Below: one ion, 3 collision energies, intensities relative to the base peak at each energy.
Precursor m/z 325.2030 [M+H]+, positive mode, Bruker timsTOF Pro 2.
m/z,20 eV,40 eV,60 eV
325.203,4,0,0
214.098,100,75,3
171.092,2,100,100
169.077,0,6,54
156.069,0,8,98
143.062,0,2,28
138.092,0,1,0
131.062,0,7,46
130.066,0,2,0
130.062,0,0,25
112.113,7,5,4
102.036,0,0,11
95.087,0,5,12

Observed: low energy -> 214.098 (C12H12N3O+) base peak; high energy -> 171.092 (C11H11N2+) base peak.
FRAGMENTS: 214.098 C12H12N3O+, 171.092 C11H11N2+, 169.077 C11H9N2+, 156.069 C10H8N2+, 143.062 C9H7N2+, 131.062 C8H7N2+, 102.036 C7H4N+, 95.087 C7H11+
FORMULA: C19H24N4O
SMILES: O=C(NCc1nc2ccccc2n1C1CC1)N1CCCC2(CC2)C1
